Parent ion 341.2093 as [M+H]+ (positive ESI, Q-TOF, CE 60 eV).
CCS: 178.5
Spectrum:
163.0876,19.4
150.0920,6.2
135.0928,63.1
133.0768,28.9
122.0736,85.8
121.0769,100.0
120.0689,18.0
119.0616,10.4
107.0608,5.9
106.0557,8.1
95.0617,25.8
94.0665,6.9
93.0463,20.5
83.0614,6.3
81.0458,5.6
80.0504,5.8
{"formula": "C18H24N6O", "smiles": "Cc1cnc(NCC2CCC(=O)N(C3CC3)C2c2nccn2C)nc1"}
